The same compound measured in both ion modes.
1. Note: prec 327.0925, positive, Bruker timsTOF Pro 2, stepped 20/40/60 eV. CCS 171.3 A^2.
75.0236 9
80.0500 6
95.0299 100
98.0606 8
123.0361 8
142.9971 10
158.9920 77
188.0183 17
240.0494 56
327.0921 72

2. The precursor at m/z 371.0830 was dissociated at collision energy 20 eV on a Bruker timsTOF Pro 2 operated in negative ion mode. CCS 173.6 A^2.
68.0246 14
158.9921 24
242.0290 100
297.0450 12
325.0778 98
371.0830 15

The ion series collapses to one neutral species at 326.0852 from 327.0925 as [M+H]+, 326.0848 from 371.0830 as [M+HCOO]-.
formula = C13H15FN4O3S
fragments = from the [M+HCOO]- precursor, 325.0778 C13H14FN4O3S-, 242.0290 C10H9FNO3S-, 158.9921 C6H4FO2S-, 68.0246 C2H2N3-
smiles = N1(S(=O)(=O)c2ccc(F)cc2)CCC(O)(Cn2ccnn2)C1
name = 1-(4-fluorobenzenesulfonyl)-3-[(1H-1,2,3-triazol-1-yl)methyl]pyrrolidin-3-ol
